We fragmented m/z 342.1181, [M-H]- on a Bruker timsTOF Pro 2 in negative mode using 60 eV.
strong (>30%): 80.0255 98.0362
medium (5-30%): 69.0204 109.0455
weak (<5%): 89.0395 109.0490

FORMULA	C17H15F2N5O
FRAGMENTS	109.0455 C7H6F-, 89.0395 C7H5-, 69.0204 CHN4-
SMILES	O=C(Cn1cnnn1)NC(Cc1cccc(F)c1)c1cccc(F)c1
